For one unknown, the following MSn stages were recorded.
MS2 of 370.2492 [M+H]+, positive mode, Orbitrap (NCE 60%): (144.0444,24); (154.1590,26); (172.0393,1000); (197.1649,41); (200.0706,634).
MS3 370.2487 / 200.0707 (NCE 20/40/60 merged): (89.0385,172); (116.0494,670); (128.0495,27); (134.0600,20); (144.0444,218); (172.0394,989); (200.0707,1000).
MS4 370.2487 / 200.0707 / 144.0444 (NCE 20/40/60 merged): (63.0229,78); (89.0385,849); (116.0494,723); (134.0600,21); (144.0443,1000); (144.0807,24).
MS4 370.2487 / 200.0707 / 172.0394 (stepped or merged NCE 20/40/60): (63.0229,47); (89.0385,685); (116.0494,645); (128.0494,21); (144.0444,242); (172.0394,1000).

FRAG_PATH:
C22H32N3O2+, minus C10H22N2 gives C12H10NO2+, minus C3H4O gives C9H6NO+
C22H32N3O2+, minus C10H22N2 gives C12H10NO2+, minus C2H4 gives C10H6NO2+
1. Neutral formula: C22H31N3O2
2. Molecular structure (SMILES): C(CC)CN1CCC(CNC(=O)c2c3n(c4ccccc24)CCCO3)CC1
3. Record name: Piboserod
